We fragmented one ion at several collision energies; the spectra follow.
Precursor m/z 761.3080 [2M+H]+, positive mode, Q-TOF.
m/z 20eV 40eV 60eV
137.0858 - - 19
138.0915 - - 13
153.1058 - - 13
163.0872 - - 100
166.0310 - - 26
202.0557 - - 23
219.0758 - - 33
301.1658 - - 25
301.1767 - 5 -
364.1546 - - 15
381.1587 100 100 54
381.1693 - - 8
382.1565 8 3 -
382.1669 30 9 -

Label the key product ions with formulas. 301.1658 C16H21N4O2+; 163.0872 C9H11N2O+; 138.0915 C8H12NO+. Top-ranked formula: C17H24N4O4S. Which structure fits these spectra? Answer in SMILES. CCc1cnccc1CNC(=O)N1CC2(C1)C(C(=O)NC)CCS2(=O)=O. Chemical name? N2-[(3-ethylpyridin-4-yl)methyl]-N8-methyl-5,5-dioxo-5lambda6-thia-2-azaspiro[3.4]octane-2,8-dicarboxamide.
